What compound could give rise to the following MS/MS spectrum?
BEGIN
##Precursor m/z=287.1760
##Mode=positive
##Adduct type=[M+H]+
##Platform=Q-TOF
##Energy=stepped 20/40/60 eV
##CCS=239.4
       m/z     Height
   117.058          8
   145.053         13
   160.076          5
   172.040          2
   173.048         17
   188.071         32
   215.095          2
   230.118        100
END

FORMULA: C17H22N2O2
GROUPS: amide, methoxy, benzene ring, indole
NAME: N-cyclopropyl-5-methoxy-2-methyl-1-propyl-1H-indole-3-carboxamide
SMILES: CCCn1c(C)c(C(=O)NC2CC2)c2cc(OC)ccc21
